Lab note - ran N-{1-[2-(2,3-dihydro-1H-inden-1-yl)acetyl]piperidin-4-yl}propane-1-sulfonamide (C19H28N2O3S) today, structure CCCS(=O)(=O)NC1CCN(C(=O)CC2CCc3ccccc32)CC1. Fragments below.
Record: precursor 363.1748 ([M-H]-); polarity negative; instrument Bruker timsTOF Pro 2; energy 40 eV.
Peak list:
205.102 (999, C8H17N2O2S-), 163.055 (309), 174.093 (104, C11H12NO-), 162.047 (89, C5H10N2O2S-), 202.124 (80, C13H16NO-), 63.963 (45, O2S-), 122.028 (30, C3H8NO2S-), 148.044 (30, C5H10NO2S-), 257.165 (29, C16H21N2O-), 64.971 (29, HO2S-), 363.177 (25, C19H27N2O3S-), 115.009 (20, C4H5NOS-)
